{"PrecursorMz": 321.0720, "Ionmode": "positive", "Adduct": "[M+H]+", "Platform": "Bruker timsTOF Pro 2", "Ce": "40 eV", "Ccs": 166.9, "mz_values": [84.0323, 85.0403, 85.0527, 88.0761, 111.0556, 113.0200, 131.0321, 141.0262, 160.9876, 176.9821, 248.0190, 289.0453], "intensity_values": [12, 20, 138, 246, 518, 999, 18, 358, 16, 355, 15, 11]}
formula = C12H14F2N2O4S
smiles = COCCN1CN(S(=O)(=O)c2ccc(F)c(F)c2)CC1=O
